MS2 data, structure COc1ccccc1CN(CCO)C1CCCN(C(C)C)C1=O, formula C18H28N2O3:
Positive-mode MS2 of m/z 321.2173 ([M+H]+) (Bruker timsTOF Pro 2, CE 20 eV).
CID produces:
No. | mass | Relative intensity (%)
1 | 91.0546 | 6
2 | 93.0698 | 2
3 | 112.1122 | 3
4 | 121.0650 | 100
5 | 199.1443 | 13
6 | 321.2179 | 92
CCS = 173.8
